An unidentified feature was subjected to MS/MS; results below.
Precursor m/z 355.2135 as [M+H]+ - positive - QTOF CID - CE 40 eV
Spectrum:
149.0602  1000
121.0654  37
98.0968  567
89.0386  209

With [M+H]+ as the ion type, we get M = 355.2135 - 1.0073 = 354.2062.
Accurate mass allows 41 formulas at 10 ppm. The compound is C20H26N4O2 (+1.8 ppm, 10 rings plus double bonds).
Fragment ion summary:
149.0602 C9H9O2+, loss of C11H18N4
121.0654 C8H9O+, loss of C12H18N4O
98.0968 C6H12N+, loss of C14H15N3O2
89.0386 C7H5+, loss of C13H22N4O2
Structural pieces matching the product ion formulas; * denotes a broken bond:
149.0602 *C(=O)c1ccc(COC)cc1
121.0654 *c1ccc(COC)cc1
98.0968 *C1CCCNCC1
89.0386 *Cc1ccc(*)cc1
Correct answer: COCc1ccc(C(=O)N(Cc2cncnc2)C2CCCNCC2)cc1 with formula C20H26N4O2
